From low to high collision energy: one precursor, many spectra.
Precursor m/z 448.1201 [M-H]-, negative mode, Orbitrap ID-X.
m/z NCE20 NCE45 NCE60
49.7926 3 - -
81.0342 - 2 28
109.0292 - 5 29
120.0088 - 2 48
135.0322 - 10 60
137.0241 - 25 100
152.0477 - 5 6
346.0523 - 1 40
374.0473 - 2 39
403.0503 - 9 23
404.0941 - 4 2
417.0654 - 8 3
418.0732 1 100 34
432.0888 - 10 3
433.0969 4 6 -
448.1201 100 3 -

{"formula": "C25H20FNO6", "smiles": "c1ccc(F)c(-c2cc(=O)c3cc(NC(=O)c4cc(OC)c(OC)c(OC)c4)ccc3o2)c1"}
